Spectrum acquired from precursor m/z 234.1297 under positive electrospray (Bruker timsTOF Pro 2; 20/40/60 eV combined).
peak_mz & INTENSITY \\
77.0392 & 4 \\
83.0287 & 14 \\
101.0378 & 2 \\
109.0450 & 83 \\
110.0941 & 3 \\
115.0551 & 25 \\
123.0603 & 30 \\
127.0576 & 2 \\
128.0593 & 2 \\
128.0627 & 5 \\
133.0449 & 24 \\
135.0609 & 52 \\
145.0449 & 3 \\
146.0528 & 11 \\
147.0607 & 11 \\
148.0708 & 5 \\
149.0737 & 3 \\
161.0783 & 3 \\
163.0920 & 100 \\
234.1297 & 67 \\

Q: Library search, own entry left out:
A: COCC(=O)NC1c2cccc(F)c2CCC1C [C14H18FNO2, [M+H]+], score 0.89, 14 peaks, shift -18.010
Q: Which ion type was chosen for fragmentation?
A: [M+H-NH3]+
Q: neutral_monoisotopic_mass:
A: 250.1481
Q: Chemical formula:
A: C14H19FN2O
Q: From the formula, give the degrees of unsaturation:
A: 6
Q: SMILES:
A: CC1CC(c2ccccc2F)N(C(=O)CCN)C1
Q: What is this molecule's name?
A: 3-amino-1-[2-(2-fluorophenyl)-4-methylpyrrolidin-1-yl]propan-1-one
